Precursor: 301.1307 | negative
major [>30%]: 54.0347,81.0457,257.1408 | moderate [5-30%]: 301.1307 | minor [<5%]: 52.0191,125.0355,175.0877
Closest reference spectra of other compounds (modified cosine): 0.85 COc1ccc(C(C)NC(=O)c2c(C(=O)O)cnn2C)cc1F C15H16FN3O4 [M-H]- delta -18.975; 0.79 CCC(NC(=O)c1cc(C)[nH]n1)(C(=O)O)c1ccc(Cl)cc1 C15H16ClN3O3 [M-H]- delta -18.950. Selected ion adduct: [M-H]-. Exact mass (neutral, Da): 302.1379. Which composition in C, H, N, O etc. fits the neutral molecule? C15H18N4O3. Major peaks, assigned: 257.1408 C14H17N4O-; 81.0457 C4H5N2-. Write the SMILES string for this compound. Cc1c(NC(=O)c2c(C(=O)O)cnn2C)cccc1N(C)C. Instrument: Orbitrap ID-X, MSn scans merged into one pseudo-MS2. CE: merged NCE 20/30/40/60.
